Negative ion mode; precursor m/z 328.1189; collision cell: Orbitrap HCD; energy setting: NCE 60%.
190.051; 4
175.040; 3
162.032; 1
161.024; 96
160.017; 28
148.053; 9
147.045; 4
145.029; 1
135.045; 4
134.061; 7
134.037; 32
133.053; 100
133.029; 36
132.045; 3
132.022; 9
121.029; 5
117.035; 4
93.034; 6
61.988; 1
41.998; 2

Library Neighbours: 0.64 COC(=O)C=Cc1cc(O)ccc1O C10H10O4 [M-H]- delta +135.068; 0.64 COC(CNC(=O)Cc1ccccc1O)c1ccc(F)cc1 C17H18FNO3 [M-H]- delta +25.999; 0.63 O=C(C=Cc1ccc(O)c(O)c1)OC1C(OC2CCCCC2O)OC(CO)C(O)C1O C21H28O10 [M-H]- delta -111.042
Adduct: [M-H]-
Candidate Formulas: C18H19NO5 (-0.4 ppm), C11H22ClF2N5S (+2.8 ppm), C11H16FN7O4 (+4.2 ppm); 25 CHNOPSFCl formulas within 5 ppm
Formula: C18H19NO5
Fragments: 161.024 C9H5O3-; 160.017 C9H4O3-; 134.037 C8H6O2-; 133.053 C8H7NO-; 133.029 C8H5O2-
Rdbe: 10
Class: Hydroxycinnamic acids and derivatives
Smiles: C(=O)(C=Cc1ccc(O)c(OC)c1)NCC(O)c1ccc(O)cc1
Name: N-trans-Feruloyloctopamine
Reported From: Solanum melongena, Caroxylon tetrandrum, Solanum tuberosum, Antidesma pentandrum, among others
